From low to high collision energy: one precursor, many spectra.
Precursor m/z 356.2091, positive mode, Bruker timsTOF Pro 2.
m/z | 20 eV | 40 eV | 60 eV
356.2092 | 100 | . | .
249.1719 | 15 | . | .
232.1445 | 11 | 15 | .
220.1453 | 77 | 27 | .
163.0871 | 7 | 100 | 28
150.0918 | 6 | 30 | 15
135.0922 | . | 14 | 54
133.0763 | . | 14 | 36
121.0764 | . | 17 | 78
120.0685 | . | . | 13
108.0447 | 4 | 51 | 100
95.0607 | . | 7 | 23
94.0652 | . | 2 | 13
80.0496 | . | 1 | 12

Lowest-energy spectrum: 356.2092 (C19H26N5O2+) on top. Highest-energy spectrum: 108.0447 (C6H6NO+) on top.
- Precursor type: [M+H]+
- Fragment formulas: 249.1719 C13H21N4O+; 232.1445 C13H18N3O+; 220.1453 C12H18N3O+; 163.0871 C9H11N2O+; 150.0918 C9H12NO+; 135.0922 C8H11N2+; 133.0763 C8H9N2+; 121.0764 C7H9N2+
- Formula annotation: C19H25N5O2
- SMILES: Cc1[nH]ccc1C(=O)NCC1CCC(=O)N(C2CC2)C1c1nccn1C
